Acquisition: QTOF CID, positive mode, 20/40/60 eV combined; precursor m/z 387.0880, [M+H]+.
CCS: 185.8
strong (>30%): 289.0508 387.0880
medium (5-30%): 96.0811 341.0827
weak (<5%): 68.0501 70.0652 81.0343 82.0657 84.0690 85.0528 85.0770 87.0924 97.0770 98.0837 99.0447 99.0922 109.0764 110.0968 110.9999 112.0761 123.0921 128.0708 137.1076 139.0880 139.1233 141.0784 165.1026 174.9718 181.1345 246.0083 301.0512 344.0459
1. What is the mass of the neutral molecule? 386.0800
2. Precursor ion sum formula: C17H21Cl2N2O4+
3. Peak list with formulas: 341.0827 C16H19Cl2N2O2+; 289.0508 C12H15Cl2N2O2+; 96.0811 C6H10N+
4. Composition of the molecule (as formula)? C17H20Cl2N2O4
5. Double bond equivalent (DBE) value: 8
6. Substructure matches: carboxylic acid; amide; tertiary amine; benzene ring; piperazine; aryl chloride
7. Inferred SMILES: O=C(O)C(C1CC1)N1CCN(C(=O)COc2ccc(Cl)cc2Cl)CC1
